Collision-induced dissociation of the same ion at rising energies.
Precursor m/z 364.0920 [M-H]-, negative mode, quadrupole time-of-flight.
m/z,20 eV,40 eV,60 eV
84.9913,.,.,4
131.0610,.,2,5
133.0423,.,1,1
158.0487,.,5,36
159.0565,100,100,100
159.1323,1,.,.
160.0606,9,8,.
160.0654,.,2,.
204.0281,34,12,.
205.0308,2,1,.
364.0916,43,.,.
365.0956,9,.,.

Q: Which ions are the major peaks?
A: 204.0281 C8H5F3NO2-; 159.0565 C9H7N2O-; 158.0487 C9H6N2O-
Q: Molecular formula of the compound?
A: C17H14F3N3O3
Q: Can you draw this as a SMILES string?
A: CC(NC(=O)c1ccc(OC(F)(F)F)cc1)c1ccc2[nH]c(=O)[nH]c2c1
